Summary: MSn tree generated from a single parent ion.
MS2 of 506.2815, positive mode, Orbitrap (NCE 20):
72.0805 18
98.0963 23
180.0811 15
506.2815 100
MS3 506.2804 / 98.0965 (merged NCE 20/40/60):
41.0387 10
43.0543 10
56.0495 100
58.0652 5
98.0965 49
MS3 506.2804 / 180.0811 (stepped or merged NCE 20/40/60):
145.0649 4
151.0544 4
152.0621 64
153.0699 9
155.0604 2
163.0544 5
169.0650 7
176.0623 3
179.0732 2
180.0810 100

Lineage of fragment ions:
C33H36N3O2+, minus C27H24N2O2 gives C6H12N+
C33H36N3O2+, minus C20H26N2O2 gives C13H10N+
Q: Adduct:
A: [M+H]+
Q: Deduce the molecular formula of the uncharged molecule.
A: C33H35N3O2
Q: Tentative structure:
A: c1ccc2c3ccccc3n(CC(Cn3c4ccccc4c4ccccc43)OCC(O)CNC(C)C)c2c1
